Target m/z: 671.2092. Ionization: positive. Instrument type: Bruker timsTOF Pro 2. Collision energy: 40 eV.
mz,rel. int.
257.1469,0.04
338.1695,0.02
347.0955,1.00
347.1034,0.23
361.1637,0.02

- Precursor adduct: [2M+Na]+
- Deduce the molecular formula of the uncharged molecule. C16H15F3N2O2
